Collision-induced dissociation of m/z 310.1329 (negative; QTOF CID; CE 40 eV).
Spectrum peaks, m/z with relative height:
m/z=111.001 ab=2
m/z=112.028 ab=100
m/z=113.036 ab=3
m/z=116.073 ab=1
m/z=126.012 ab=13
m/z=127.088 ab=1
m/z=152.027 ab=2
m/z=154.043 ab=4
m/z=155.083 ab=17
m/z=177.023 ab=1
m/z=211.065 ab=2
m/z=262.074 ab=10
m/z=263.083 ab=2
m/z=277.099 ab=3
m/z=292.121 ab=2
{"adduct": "[M-H]-", "neutral_mass": "311.1401", "precursor_ion": "C15H21ClN3O2-", "formula": "C15H22ClN3O2", "groups": "amide, aniline nitrogen, benzene ring, aryl chloride", "smiles": "CCNc1ccc(Cl)cc1C(=O)NC(C(=O)NC)C(C)C"}
